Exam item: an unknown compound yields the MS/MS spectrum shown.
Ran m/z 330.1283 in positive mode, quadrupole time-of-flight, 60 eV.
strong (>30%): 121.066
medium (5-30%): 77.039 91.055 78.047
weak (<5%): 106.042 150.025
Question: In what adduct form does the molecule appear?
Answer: [M+H]+
Question: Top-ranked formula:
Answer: C17H19N3O2S
Question: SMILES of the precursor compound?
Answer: COc1ccc(CN(CCO)c2ncnc3scc(C)c23)cc1
